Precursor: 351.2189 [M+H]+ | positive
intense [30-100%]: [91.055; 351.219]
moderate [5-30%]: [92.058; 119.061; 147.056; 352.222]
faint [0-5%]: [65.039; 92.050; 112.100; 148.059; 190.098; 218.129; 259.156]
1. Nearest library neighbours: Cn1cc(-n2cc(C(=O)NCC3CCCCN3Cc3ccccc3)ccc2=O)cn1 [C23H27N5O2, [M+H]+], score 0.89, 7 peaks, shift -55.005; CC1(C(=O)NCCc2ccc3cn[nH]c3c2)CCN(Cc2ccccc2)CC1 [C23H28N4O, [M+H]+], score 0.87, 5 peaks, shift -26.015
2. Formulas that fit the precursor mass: C18H27FN4O2 (-0.5 ppm), C21H26N4O (+2.7 ppm), C13H27F5N4O (+3.2 ppm), C18H32F2O2S (+7.2 ppm); 26 CHNOPSFCl formulas within 10 ppm
3. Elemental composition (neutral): C21H26N4O
4. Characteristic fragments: 91.055 = benzyl/tropylium
5. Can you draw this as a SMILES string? CC1CN(Cc2ccccc2)CCN(C(=O)c2cnc(C3CC3)nc2)C1
6. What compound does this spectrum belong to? 1-benzyl-4-(2-cyclopropylpyrimidine-5-carbonyl)-6-methyl-1,4-diazepane
7. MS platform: Bruker timsTOF Pro 2
8. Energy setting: 20/40/60 eV combined
9. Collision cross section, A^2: 188.5
